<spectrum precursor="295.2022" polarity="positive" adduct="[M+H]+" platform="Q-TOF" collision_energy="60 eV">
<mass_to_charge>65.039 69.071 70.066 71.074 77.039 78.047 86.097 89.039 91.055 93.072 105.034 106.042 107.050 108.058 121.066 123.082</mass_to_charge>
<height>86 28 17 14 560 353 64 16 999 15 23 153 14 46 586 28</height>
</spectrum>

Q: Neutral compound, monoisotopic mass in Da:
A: 294.1943
Q: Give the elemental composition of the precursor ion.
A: C16H27N2O3+
Q: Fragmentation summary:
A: 121.066 C8H9O+; 108.058 C7H8O+; 106.042 C7H6O+; 91.055 C7H7+; 86.097 C5H12N+; 78.047 C6H6+; 77.039 C6H5+
Q: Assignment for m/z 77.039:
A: C6H5+
Q: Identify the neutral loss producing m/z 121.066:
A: C8H18N2O2
Q: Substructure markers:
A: 91.055 = benzyl/tropylium; 77.039 = phenyl
Q: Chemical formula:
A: C16H26N2O3
Q: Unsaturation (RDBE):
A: 5
Q: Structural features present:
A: amide; methoxy; primary amine; benzene ring
Q: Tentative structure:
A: COc1ccc(OC)c(CN(C)C(=O)C(N)C(C)(C)C)c1
